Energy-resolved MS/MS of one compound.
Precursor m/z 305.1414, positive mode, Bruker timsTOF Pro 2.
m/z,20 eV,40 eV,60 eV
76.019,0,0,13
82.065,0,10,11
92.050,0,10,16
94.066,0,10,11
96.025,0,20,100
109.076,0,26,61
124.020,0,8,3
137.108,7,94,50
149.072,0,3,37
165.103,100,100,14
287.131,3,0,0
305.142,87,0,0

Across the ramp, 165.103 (C9H13N2O+) is the base peak at the low end and 96.025 (C5H3FN+) at the high end.
Adduct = [M+H]+
Fragments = 165.103 C9H13N2O+, 137.108 C8H13N2+, 109.076 C6H9N2+, 96.025 C5H3FN+, 76.019 C5H2N+
Formula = C15H17FN4O2
Smiles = CCc1n[nH]c(=O)c(CNC(=O)c2ccc(F)cn2)c1CC
